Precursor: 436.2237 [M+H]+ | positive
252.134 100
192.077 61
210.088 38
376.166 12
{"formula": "C25H29N3O4", "smiles": "CC(C)OCCCN1CC2=C(C1=O)C(c1ccc(OCc3ccccc3)cc1)NC(=O)N2", "instrument": "Orbitrap ID-X", "collision_energy": "20% (normalized)"}
